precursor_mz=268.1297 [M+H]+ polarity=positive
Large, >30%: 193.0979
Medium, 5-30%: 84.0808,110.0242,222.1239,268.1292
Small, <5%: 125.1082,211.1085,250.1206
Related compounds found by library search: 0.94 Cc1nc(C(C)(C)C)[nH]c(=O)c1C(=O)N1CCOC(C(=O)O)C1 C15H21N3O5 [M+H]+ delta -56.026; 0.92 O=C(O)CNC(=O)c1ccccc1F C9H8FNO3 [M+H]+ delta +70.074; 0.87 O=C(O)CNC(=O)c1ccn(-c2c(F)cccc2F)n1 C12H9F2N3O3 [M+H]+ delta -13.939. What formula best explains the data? C12H17N3O4. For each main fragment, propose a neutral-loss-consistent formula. 222.1239 C11H16N3O2+; 193.0979 C10H13N2O2+. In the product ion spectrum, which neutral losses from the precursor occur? CH2O2 (formic acid (or H2O + CO)) to 222.1239, C2H5NO2 (glycine) to 193.0979. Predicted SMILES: Cc1nc(C(C)(C)C)[nH]c(=O)c1C(=O)NCC(=O)O. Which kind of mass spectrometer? Bruker timsTOF Pro 2. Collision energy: 20/40/60 eV combined. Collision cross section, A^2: 163.9.
